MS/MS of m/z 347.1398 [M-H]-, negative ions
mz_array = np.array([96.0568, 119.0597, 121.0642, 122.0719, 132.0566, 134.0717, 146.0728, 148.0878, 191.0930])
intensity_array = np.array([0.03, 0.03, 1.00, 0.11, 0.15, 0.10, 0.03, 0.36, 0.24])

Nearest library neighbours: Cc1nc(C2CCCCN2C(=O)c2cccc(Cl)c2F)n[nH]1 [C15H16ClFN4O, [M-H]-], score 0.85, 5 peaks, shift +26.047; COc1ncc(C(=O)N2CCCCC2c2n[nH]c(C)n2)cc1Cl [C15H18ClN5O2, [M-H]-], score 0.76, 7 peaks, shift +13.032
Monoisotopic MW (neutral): 348.1465
Top-ranked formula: C16H21ClN6O
Connectivity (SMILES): Cc1nc(C2CCCCN2C(=O)c2nc(C(C)C)ncc2Cl)n[nH]1
Instrument: Bruker timsTOF Pro 2
Energy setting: 60 eV
CCS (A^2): 183.3
